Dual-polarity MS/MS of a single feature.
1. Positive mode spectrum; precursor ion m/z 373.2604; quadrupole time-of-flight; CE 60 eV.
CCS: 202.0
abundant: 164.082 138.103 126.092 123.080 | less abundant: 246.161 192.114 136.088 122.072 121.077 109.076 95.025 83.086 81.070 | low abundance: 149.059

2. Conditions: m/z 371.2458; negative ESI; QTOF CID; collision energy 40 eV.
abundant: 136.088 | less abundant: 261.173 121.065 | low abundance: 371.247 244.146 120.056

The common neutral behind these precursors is 372.2531 from 373.2604 as [M+H]+; 372.2531 from 371.2458 as [M-H]-.
formula: C21H32N4O2
fragments: from the [M+H]+ precursor, 164.082 C8H10N3O+, 138.103 C7H12N3+, 126.092 C7H12NO+, 123.080 C8H11O+, 83.086 C6H11+
smiles: CC(C)c1ncc(NC(=O)C2CCC(NC(=O)CC3CCCC3)CC2)cn1
